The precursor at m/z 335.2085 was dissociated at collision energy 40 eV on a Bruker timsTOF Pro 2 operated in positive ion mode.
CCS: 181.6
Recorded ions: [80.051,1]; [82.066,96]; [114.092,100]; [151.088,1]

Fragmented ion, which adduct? [M+H]+. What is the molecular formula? C17H26N4O3. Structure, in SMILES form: COc1ccnc(N2CCN(C(=O)C3CC(OC)CN3C)CC2)c1.
